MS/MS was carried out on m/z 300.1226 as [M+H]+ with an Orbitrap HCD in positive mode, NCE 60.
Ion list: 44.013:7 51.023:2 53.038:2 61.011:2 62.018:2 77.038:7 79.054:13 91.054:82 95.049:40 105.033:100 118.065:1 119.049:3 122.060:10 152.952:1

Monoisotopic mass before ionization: 299.1158. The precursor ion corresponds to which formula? C17H18NO4+. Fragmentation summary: 105.033 C7H5O+; 91.054 C7H7+; 79.054 C6H7+. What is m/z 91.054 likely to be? C7H7+. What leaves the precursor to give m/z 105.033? C10H13NO3. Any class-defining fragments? 105.033 = benzoyl; 91.054 = benzyl/tropylium; 77.038 = phenyl. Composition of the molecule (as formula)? C17H17NO4. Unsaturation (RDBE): 10. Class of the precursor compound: Benzoic acids and derivatives. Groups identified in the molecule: ester, amide, alcohol, methoxy, benzene ring. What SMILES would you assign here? COC(=O)C(O)C(NC(=O)c1ccccc1)c1ccccc1.
